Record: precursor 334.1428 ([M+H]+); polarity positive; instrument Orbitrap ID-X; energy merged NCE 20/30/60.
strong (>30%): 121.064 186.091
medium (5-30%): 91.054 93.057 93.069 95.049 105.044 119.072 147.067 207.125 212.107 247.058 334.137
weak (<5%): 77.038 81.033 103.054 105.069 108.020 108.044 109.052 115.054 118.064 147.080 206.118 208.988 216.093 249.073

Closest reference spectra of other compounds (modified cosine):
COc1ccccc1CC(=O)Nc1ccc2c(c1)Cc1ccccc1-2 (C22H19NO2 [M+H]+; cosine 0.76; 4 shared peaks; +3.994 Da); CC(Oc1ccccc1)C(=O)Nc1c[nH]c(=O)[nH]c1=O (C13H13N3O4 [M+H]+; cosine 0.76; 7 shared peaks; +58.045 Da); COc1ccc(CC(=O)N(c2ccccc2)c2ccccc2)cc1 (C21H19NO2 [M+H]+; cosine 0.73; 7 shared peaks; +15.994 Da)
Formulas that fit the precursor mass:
C16H20ClN5O (-0.3 ppm), C9H19F4N7S (-1.1 ppm), C11H17F2N7O3 (-1.7 ppm), C21H19NO3 (-2.9 ppm); 28 CHNOPSFCl formulas within 5 ppm
What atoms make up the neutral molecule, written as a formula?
C21H19NO3
Fragment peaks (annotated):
186.091 C12H12NO+; 121.064 C8H9O+; 93.069 C7H9+
Assign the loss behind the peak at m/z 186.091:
C9H8O2
SMILES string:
CC(Oc1ccccc1)C(=O)Nc1ccccc1Oc1ccccc1
